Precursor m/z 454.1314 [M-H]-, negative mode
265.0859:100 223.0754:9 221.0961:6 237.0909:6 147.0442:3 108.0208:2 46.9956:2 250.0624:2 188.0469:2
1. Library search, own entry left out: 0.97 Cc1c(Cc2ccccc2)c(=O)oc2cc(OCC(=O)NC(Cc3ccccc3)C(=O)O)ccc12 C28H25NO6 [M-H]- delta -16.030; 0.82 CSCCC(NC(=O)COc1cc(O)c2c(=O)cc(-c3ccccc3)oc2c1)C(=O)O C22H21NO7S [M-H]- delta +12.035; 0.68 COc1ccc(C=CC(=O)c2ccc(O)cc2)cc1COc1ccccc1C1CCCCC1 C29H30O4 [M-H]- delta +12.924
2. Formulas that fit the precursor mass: C23H20F3N5S (-1.0 ppm), C14H20F3N7O7 (+2.3 ppm), C26H22N3O3P (-2.6 ppm), C24H25NO6S (-3.5 ppm); 130 CHNOPSFCl formulas within 5 ppm
3. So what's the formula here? C24H25NO6S
4. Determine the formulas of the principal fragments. 265.0859 C17H13O3-, 237.0909 C16H13O2-, 223.0754 C15H11O2-, 221.0961 C16H13O-, 147.0442 C9H7O2-
5. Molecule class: Organic acids and derivatives > Carboxylic acids and derivatives > Amino acids, peptides, and analogues
6. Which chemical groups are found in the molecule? carboxylic acid, amide, thioether, benzene ring
7. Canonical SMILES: CSCCC(NC(=O)COc1ccc2c(C)c(Cc3ccccc3)c(=O)oc2c1)C(=O)O
8. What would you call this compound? EiM07-17099
9. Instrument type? Orbitrap ID-X
10. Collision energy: NCE 60
